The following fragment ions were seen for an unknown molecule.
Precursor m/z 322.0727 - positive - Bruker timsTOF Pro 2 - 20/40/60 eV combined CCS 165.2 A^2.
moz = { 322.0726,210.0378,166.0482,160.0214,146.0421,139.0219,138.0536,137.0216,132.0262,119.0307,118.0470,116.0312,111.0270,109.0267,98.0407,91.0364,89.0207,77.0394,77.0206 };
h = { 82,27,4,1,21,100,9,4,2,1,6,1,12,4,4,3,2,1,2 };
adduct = [M+H]+
formula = C13H14F3NO3S
groups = carboxylic acid, amide, pyrrolidine, thiophene, trifluoromethyl
smiles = Cc1scc(C(=O)N2CCC(C(=O)O)(C(F)(F)F)C2)c1C
